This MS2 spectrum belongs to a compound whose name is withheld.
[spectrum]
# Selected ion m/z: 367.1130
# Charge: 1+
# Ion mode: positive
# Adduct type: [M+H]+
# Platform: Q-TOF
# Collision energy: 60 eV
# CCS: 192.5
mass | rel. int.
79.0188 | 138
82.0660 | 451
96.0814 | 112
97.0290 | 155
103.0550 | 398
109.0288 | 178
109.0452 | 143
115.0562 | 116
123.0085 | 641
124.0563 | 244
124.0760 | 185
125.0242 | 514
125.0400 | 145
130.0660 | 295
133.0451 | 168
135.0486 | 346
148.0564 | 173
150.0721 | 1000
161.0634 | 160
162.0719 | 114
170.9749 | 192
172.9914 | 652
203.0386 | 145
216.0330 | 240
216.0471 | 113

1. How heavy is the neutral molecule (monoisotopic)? 366.1050
2. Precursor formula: C17H20FN2O4S+
3. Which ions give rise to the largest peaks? 172.9914 C6H5O4S+, 150.0721 C9H9FN+, 82.0660 C5H8N+
4. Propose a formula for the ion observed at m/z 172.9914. C6H5O4S+
5. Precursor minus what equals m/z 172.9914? C11H15FN2
6. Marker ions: 109.0452 = fluorobenzyl
7. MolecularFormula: C17H19FN2O4S
8. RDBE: 9
9. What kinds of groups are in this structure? amide, sulfonamide, benzene ring, furan, aryl fluoride
10. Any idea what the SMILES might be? Cc1oc(C(=O)Nc2ccc(C3CC3)c(F)c2)cc1S(=O)(=O)N(C)C
